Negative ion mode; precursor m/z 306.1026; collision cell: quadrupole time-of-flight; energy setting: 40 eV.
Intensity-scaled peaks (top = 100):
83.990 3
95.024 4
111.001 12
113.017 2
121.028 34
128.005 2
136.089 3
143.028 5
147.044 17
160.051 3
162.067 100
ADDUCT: [M-H]-
NEUTRAL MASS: 307.1103
PRECURSOR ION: C13H16N5O2S-
FRAGMENTS: 162.067 C8H8N3O-, 143.028 C5H7N2OS-, 111.001 C4H3N2S-
FORMULA: C13H17N5O2S
RDBE: 8
GROUPS: methoxy; urea; pyrazole; thiazole
SMILES: COCc1csc(NC(=O)Nc2cc(C3CC3C)n[nH]2)n1
